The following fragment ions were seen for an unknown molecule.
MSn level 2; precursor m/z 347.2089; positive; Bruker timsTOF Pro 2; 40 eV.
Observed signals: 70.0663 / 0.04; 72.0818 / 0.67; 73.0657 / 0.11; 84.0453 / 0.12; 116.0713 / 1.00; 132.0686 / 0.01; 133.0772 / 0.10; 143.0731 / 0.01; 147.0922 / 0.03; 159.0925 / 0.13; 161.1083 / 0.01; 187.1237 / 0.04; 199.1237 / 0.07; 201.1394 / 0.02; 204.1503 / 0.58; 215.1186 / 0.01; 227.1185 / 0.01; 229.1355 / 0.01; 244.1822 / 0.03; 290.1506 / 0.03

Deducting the [M+H]+ adduct from the precursor gives 347.2089 - 1.0073 = 346.2016 Da.
Within 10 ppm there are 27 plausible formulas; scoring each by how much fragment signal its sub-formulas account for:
C18H26N4O3 +3.3 ppm, 100%
C12H27N8O2P +6.3 ppm, 94%
C13H24F2N8O -7.2 ppm, 94%
C11H23FN10O2 +7.7 ppm, 96%
Of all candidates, C18H26N4O3 explains the product ions best (+3.3 ppm, RDBE 8).
Annotated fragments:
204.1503 C12H18N3+, loss of C6H9NO3
159.0925 C10H11N2+, loss of C8H16N2O3
133.0772 C8H9N2+, loss of C10H18N2O3
116.0713 C5H10NO2+, loss of C13H17N3O
84.0453 C4H6NO+, loss of C14H21N3O2
73.0657 C4H9O+, loss of C14H18N4O2
72.0818 C4H10N+, loss of C14H17N3O3
Result: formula C18H26N4O3, SMILES c12ccn(CCN(C)C)c1ccc(NC(=O)C(C)(C)NC(=O)OC)c2
